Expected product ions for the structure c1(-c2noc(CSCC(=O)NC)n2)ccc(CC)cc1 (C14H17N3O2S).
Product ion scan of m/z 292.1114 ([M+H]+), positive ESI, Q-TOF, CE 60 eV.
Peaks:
# m/z INTENSITY assignment
159.0923 0.15 C10H11N2+
147.0925 0.29 C9H11N2+
145.0762 0.06 C9H9N2+
132.0815 0.67
131.0610 0.79 C8H7N2+
130.0666 0.07
119.0614 0.13 C7H7N2+
118.0324 0.66 C4H8NOS+
117.0574 0.86
116.0625 0.11
105.0701 0.88 C8H9+
103.0547 0.88 C8H7+
91.0535 0.15 C7H7+
90.0468 0.15 C7H6+
89.0393 0.07 C7H5+
86.9898 0.09 C3H3OS+
79.0549 1.00 C6H7+
77.0388 0.96 C6H5+
76.0214 0.07 C2H6NS+
72.0447 0.17 C3H6NO+
